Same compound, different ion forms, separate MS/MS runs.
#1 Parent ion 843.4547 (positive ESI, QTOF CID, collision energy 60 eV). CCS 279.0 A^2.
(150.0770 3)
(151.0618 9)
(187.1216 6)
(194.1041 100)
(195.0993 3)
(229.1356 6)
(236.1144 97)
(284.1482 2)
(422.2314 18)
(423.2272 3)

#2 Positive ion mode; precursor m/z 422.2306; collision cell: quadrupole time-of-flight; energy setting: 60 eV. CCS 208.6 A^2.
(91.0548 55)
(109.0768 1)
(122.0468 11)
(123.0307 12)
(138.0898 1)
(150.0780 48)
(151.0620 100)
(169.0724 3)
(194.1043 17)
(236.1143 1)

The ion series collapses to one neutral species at 421.2237 from 843.4547 as [2M+H]+, 421.2233 from 422.2306 as [M+H]+.
Best-fit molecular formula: C22H27N7O2. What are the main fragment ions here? from the [2M+H]+ precursor, 236.1144 C10H14N5O2+; 194.1041 C8H12N5O+; 187.1216 C12H15N2+; 151.0618 C6H7N4O+; 150.0770 C6H8N5+. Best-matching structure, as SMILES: Cc1nn(Cc2ccccc2)c(C)c1C1COCCN1C(=O)c1nc2n(n1)CCCN2.
